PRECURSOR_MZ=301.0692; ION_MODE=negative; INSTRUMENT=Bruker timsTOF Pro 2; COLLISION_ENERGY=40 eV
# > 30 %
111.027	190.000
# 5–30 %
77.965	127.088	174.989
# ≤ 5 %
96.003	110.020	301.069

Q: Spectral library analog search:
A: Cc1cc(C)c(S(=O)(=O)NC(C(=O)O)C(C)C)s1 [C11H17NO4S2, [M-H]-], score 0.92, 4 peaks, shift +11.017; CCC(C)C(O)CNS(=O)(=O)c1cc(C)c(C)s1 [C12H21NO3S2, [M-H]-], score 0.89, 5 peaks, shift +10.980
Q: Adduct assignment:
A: [M-H]-
Q: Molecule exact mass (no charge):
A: 302.0759
Q: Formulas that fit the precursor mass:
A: C10H12F2N6OS (+1.1 ppm), C12H18N2O3S2 (+2.0 ppm), C9H14ClF3N4O2 (+2.4 ppm), C7H10F4N6O3 (+4.7 ppm); 56 CHNOPSFCl formulas within 10 ppm
Q: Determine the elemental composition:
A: C12H18N2O3S2
Q: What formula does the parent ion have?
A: C12H17N2O3S2-
Q: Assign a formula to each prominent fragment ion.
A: 190.000 C6H8NO2S2-; 174.989 C6H7O2S2-; 127.088 C6H11N2O-; 111.027 C6H7S-; 77.965 NO2S-
Q: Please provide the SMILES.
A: Cc1cc(S(=O)(=O)NC2CCCC2C(N)=O)sc1C
Q: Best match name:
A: 2-(4,5-dimethylthiophene-2-sulfonamido)cyclopentane-1-carboxamide
